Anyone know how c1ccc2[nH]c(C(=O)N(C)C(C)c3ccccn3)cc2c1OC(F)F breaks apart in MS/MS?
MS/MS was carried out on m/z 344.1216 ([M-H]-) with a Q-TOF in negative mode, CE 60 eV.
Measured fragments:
strong (>30%): 113.027 114.035
medium (5-30%): 131.038 133.033 134.041 141.021 142.029 161.027 162.036 181.034
weak (<5%): 139.029
Collision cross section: 181.7
